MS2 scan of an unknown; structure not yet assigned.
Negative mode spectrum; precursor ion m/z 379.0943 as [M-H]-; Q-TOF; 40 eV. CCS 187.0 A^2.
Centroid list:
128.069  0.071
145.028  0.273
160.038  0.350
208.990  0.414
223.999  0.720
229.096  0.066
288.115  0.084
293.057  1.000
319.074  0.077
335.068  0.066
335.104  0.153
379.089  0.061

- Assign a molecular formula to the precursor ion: C15H18F3N2O4S-
- Can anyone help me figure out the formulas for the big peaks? 335.104 C14H18F3N2O2S-, 335.068 C13H14F3N2O3S-, 319.074 C13H14F3N2O2S-, 293.057 C11H12F3N2O2S-, 208.990 C7H4F3O2S-
- Loss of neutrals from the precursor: CO2 (carbon dioxide) to 335.104, C2H4O2 (acetic acid) to 319.074
- Molecular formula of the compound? C15H19F3N2O4S
- How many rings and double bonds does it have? 6
- What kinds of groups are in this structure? carboxylic acid; tertiary amine; sulfonamide; benzene ring; piperazine; trifluoromethyl
- Give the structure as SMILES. O=S(=O)(c1cccc(C(F)(F)F)c1)N1CCN(CCCC(=O)O)CC1
